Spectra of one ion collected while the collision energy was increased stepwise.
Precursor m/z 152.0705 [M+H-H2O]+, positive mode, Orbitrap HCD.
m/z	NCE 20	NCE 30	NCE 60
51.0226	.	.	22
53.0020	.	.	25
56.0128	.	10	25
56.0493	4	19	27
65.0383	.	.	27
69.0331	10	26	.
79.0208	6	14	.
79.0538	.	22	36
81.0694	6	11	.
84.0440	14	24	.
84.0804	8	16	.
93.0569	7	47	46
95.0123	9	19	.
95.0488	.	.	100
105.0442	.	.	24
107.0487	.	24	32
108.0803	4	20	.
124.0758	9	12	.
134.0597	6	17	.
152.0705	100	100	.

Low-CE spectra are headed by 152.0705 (C8H10NO2+); high-CE spectra are headed by 95.0488 (C6H7O+).
1. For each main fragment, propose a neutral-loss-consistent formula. 134.0597 C8H8NO+; 124.0758 C7H10NO+; 108.0803 C7H10N+; 107.0487 C7H7O+; 95.0488 C6H7O+; 95.0123 C5H3O2+; 93.0569 C6H7N+; 84.0804 C5H10N+
2. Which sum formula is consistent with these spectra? C8H11NO3
3. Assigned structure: O=C(O)C1(C(=O)NC2CC2)CC1
